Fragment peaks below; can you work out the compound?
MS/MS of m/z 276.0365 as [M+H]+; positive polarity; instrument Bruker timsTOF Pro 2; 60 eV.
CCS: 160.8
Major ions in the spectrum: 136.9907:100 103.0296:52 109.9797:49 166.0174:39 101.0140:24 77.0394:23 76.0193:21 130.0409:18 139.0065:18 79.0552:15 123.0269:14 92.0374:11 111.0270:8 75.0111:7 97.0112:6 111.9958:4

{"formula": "C13H10ClN3S", "groups": "aniline nitrogen, nitrile, pyridine, thiophene, aryl chloride", "smiles": "N#Cc1cnc(N2CCc3sccc3C2)c(Cl)c1"}
